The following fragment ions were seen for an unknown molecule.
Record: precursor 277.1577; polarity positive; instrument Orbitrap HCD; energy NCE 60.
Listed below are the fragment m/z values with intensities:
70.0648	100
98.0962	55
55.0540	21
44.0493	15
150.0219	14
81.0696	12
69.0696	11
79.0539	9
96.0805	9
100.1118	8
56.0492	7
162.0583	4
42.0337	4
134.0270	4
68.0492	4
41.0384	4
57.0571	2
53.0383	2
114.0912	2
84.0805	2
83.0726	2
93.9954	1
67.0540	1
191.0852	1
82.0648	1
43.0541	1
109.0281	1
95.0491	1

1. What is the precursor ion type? [M+H]+
2. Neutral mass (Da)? 276.1508
3. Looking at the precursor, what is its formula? C12H25N2O3S+
4. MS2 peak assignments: 98.0962 C6H12N+; 70.0648 C4H8N+; 55.0540 C4H7+
5. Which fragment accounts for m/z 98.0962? C6H12N+
6. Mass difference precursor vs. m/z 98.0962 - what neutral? C6H13NO3S
7. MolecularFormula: C12H24N2O3S
8. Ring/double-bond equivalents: 2
9. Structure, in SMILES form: O=S(=O)(N1CCCCCC1)N1CCCC1CCO
